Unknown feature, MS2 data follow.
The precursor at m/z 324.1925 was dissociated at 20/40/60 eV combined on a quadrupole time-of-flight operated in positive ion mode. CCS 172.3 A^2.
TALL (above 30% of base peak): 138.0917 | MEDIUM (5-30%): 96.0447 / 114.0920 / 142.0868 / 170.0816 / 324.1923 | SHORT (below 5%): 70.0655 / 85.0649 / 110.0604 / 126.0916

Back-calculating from [M+H]+, 324.1925 - 1.0073 yields a neutral mass of 323.1852 Da.
Note: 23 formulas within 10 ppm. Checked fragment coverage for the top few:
C16H25N3O4 +2.2 ppm, 100%
C14H27F2N3OS +2.9 ppm, 93%
C10H26N7O3P +5.4 ppm, 100%
C9H22FN9O3 +7.0 ppm, 100%
Rather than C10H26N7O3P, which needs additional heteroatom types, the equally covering C16H25N3O4 is selected (+2.2 ppm, RDBE 6).
Fragment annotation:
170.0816 C8H12NO3+, loss of C8H14N2O
142.0868 C7H12NO2+, loss of C9H14N2O2
138.0917 C8H12NO+, loss of C8H14N2O3
126.0916 C7H12NO+, loss of C9H14N2O3
114.0920 C6H12NO+, loss of C10H14N2O3
110.0604 C6H8NO+, loss of C10H18N2O3
96.0447 C5H6NO+, loss of C11H20N2O3
Product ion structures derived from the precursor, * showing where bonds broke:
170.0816 *C(=O)CN1CCCCC(O)C1=O
142.0868 *CN1CCCCC(O)C1=O
138.0917 *Cc1oc(CCC)nc1C
126.0916 *c1oc(CCC)nc1C
Structure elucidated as CCCc1nc(C)c(CNC(=O)CN2CCCCC(O)C2=O)o1; its formula is C16H25N3O4.
